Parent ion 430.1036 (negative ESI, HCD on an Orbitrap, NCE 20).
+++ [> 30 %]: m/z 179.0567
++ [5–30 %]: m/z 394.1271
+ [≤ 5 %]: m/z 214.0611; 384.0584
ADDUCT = [M+Cl]-
NEUTRAL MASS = 395.1342
CANDIDATE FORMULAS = C18H17N7O4 (0.0 ppm), C23H22FNO2S (-3.4 ppm), C11H19F6N7S (+3.8 ppm), C15H24ClF2N5OS (-4.1 ppm), C16H22N5O5P (-4.2 ppm); 66 CHNOPSFCl formulas within 5 ppm
FORMULA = C18H17N7O4
FRAGMENTS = 394.1271 C18H16N7O4-, 179.0567 C7H7N4O2-
SMILES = Cn1ccnc1C1(CNC(=O)c2ccc(-n3cc[nH]c3=O)cc2)NC(=O)NC1=O
